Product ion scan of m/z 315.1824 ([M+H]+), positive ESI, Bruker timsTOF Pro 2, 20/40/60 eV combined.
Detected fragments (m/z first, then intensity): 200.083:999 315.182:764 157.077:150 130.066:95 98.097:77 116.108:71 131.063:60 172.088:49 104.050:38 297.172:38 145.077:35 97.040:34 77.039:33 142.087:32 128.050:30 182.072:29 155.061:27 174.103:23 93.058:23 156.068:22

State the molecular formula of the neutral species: C17H22N4O2
What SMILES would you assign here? N1(C(=O)Nc2cn(-c3ccccc3)nc2C)CCCC(O)CC1
